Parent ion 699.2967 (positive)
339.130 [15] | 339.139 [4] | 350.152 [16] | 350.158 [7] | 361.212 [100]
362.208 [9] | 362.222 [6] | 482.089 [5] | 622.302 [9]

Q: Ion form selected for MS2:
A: [2M+H]+
Q: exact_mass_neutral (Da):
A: 349.1438
Q: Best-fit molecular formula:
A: C17H20FN3O4
Q: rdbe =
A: 9
Q: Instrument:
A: Bruker timsTOF Pro 2
Q: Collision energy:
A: 20 eV
Q: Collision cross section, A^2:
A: 251.7
